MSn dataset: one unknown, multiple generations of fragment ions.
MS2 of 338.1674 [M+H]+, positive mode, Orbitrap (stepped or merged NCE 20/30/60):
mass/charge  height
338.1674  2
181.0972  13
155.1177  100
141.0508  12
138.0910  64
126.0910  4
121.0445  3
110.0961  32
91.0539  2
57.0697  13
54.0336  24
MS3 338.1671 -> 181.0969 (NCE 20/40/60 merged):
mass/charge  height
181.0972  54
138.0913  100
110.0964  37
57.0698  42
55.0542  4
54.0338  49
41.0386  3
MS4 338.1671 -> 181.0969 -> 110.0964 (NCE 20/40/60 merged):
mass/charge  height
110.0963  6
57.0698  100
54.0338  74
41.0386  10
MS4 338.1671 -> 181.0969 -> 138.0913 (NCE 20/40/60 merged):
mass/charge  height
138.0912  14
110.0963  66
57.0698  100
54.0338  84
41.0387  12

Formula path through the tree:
C17H22F2N3O2+ -(C8H9F2N)-> C9H13N2O2+ -(C2HNO2)-> C7H12N+
C17H22F2N3O2+ -(C8H9F2N)-> C9H13N2O2+ -(CHNO)-> C8H12NO+
FORMULA	C17H21F2N3O2
SMILES	CC(NC(=O)NCc1nc(C(C)(C)C)co1)c1cccc(F)c1F
